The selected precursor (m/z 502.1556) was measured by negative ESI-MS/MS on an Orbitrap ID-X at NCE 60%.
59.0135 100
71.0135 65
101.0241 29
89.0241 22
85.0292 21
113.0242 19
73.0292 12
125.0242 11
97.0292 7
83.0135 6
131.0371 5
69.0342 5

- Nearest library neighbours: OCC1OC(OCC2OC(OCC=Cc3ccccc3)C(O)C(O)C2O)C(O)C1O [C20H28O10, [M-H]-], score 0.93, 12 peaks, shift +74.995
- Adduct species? [M+HCOO]-
- Write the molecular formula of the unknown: C20H27NO11
- Precursor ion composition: C21H28NO13-
- Major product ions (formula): 125.0242 C6H5O3-; 113.0242 C5H5O3-; 101.0241 C4H5O3-; 89.0241 C3H5O3-; 85.0292 C4H5O2-; 73.0292 C3H5O2-; 71.0135 C3H3O2-; 59.0135 C2H3O2-
- Substructure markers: 113.0242 = hexuronic-acid or hexose ring fragment, 59.0135 = acetate or sugar cross-ring ion
- Natural-product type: Amino acids and Peptides > Amino acid glycosides > Cyanogenic glycosides
- Notes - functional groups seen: alcohol; nitrile; glycoside; benzene ring
- Assigned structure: N#CC(OC1OC(COC2OC(CO)C(O)C(O)C2O)C(O)C(O)C1O)c1ccccc1
- Best-known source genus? Prunus
